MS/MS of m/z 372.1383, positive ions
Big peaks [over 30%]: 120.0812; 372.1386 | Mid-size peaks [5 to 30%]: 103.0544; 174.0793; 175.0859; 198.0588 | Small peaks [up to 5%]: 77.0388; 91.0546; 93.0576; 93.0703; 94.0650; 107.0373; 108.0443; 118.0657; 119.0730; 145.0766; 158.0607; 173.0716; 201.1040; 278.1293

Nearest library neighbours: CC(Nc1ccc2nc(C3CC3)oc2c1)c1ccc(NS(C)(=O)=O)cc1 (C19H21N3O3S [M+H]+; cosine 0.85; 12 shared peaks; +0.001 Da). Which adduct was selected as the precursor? [M+H]+. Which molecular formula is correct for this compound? C19H21N3O3S. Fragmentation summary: 175.0859 C10H11N2O+; 174.0793 C10H10N2O+; 120.0812 C8H10N+. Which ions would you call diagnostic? 77.0388 = phenyl. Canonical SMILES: CC(Nc1ccc2oc(C3CC3)nc2c1)c1ccc(NS(C)(=O)=O)cc1. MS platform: Bruker timsTOF Pro 2. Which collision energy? stepped 20/40/60 eV. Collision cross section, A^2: 180.7.
